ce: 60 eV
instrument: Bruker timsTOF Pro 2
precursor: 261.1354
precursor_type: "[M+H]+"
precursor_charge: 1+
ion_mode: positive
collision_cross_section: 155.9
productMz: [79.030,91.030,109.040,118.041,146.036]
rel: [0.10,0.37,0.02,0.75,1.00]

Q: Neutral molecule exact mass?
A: 260.1273
Q: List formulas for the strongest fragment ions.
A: 146.036 C7H4N3O+, 118.041 C6H4N3+
Q: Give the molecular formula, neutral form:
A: C13H16N4O2
Q: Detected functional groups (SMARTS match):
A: amide; morpholine; pyrazole; pyrimidine
Q: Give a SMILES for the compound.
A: c1nn2cccnc2c1C(=O)N1CC(C)OC(C)C1
